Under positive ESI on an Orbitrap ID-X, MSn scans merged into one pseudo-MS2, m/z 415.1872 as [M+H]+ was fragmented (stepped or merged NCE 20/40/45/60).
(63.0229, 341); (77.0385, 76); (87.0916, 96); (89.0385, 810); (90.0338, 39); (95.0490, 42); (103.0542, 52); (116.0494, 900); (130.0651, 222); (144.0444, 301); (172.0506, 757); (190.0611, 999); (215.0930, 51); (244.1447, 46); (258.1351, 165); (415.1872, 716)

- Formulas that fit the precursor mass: C16H32Cl2N4O4 (-0.3 ppm), C19H27FN2O7 (-0.7 ppm), C23H22N6O2 (-1.2 ppm), C18H33F2O4PS (-1.4 ppm), C25H31ClOS (+3.6 ppm); 66 CHNOPSFCl formulas within 5 ppm
- Empirical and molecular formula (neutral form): C23H22N6O2
- Which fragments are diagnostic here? 130.0651 = indolylmethyl (quinolinium); 77.0385 = phenyl
- Putative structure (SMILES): O=C(Cc1c[nH]c2ccccc12)N1CCN(C(=O)c2cc(-c3ccncc3)n[nH]2)CC1
- Name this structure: 2-(1H-INDOL-3-YL)-1-{4-[5-(PYRIDIN-4-YL)-1H-PYRAZOLE-3-CARBONYL]PIPERAZIN-1-YL}ETHAN-1-ONE
